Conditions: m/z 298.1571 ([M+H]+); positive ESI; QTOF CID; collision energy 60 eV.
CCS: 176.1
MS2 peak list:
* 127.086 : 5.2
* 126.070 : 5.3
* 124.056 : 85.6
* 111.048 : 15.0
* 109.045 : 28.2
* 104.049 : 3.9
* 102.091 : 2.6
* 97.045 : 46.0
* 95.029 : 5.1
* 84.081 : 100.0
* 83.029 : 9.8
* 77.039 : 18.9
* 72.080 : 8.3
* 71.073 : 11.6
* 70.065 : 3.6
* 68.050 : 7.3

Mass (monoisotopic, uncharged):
297.1489
Calculated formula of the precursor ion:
C14H21FN3O3+
m/z 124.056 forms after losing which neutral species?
C7H14N2O3
Signature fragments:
109.045 = fluorobenzyl, 77.039 = phenyl
Which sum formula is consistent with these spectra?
C14H20FN3O3
Count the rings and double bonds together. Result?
6
Which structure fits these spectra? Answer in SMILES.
Cc1ccc(NC(=O)C(=O)NCC(O)CN(C)C)cc1F
